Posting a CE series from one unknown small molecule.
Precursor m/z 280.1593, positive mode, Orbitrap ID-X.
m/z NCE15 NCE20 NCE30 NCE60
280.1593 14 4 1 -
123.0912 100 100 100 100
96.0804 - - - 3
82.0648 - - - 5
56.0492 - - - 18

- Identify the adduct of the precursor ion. [M+H]+
- Exercise: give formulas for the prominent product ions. 123.0912 C7H11N2+
- So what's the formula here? C13H21N5S
- Structure, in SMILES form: Cc1nn(C)c(C)c1CNc1nc(C(C)(C)C)ns1
